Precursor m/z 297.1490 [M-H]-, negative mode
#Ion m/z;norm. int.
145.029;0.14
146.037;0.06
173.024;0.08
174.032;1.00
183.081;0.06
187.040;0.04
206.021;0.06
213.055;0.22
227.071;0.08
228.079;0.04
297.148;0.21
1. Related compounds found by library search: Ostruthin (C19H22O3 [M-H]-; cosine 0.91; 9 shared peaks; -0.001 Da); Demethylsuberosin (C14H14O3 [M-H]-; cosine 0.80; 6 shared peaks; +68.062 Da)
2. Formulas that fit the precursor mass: C9H20F2N6O3 (-0.7 ppm), C14H23ClN4O (+0.8 ppm), C19H22O3 (-2.1 ppm), C12H27FN2OS2 (+4.7 ppm); 13 CHNOPSFCl formulas within 5 ppm
3. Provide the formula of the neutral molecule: C19H22O3
4. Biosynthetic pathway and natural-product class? Shikimates and Phenylpropanoids; Coumarins; Simple coumarins
5. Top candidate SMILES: CC(C)=CCCC(C)=CCc1c(O)ccc2ccc(=O)oc12
6. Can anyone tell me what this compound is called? 8-geranylumbelliferone
7. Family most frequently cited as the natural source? Rutaceae
8. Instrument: Orbitrap ID-X
9. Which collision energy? NCE 45
